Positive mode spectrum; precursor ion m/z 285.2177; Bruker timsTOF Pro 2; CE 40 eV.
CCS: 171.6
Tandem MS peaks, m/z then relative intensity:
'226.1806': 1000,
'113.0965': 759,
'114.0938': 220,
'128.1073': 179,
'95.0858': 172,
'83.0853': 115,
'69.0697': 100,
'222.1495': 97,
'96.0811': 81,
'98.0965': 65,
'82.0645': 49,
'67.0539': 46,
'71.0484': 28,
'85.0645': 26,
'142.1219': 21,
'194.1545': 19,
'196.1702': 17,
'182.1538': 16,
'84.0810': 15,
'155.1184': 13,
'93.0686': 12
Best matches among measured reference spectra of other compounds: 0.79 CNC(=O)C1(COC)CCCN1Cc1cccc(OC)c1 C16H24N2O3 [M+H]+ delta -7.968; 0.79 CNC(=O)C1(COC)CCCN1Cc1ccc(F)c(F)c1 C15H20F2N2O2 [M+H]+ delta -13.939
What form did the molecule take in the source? [M+H]+
Provide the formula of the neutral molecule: C15H28N2O3
Peak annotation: 226.1806 C13H24NO2+; 222.1495 C13H20NO2+; 128.1073 C7H14NO+; 113.0965 C7H13O+; 96.0811 C6H10N+; 95.0858 C7H11+; 83.0853 C6H11+; 69.0697 C5H9+
Notes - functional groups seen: amide, methoxy, tertiary amine, pyrrolidine
Molecular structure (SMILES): CNC(=O)C1(COC)CCCN1CCC1CCOCC1
What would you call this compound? 2-(methoxymethyl)-N-methyl-1-[2-(oxan-4-yl)ethyl]pyrrolidine-2-carboxamide
